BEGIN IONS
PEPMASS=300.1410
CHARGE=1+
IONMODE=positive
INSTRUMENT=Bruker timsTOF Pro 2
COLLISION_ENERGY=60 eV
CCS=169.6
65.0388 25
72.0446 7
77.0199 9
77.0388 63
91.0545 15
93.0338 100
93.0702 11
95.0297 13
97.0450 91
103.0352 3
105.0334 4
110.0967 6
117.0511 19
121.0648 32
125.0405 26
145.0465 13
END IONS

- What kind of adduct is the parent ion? [M+H]+
- Identify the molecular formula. C15H19F2NO3
- Key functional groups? carboxylic acid, amide
- Connectivity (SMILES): O=C(O)C1C2CCC(C2)C1NC(=O)C1C2CCC(F)(F)C21
